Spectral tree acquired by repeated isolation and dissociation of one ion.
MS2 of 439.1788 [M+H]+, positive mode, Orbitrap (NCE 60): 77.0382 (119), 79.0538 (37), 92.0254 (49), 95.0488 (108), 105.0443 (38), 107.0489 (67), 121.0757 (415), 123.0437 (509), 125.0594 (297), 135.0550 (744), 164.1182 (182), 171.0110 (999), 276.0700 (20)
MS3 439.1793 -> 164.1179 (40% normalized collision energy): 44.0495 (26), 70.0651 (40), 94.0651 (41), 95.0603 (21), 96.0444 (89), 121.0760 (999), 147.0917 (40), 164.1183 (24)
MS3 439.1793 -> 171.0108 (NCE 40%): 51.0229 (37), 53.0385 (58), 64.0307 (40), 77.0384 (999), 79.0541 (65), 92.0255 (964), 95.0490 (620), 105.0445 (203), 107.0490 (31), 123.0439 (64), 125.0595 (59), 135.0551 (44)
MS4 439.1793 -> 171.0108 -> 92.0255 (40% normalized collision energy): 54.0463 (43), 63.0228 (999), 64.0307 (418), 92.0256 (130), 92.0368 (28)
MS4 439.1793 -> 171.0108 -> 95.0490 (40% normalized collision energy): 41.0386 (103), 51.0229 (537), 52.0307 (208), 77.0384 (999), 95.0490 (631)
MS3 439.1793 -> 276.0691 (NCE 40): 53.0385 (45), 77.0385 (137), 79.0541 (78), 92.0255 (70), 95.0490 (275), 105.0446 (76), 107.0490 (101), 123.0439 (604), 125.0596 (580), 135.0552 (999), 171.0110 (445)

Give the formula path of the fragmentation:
C23H27N4O3S+ -(C14H13NO3S)-> C9H14N3+
C23H27N4O3S+ -(C16H20N4)-> C7H7O3S+ -(CH3O2S)-> C6H4O+
C23H27N4O3S+ -(C16H20N4)-> C7H7O3S+ -(CO2S)-> C6H7O+
C23H27N4O3S+ -(C9H13N3)-> C14H14NO3S+
{"formula": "C23H26N4O3S", "smiles": "COc1ccc(S(=O)(=O)Nc2ccc(CN3CCN(c4ccccn4)CC3)cc2)cc1"}
